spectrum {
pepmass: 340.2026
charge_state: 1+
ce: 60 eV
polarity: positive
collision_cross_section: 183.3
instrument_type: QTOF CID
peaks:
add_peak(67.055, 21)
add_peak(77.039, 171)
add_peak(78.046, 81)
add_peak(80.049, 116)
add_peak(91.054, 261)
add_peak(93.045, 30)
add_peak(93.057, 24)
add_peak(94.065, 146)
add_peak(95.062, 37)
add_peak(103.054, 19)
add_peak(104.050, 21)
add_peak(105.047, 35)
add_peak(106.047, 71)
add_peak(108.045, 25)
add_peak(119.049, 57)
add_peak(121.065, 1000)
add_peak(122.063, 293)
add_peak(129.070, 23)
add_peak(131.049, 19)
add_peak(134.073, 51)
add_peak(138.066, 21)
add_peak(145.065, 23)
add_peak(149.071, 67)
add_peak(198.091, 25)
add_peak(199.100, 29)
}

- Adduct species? [M+H]+
- MolecularFormula: C20H25N3O2
- Deduced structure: COc1ccc(C2(CNC(=O)c3cn(C)nc3C3CC3)CCC2)cc1
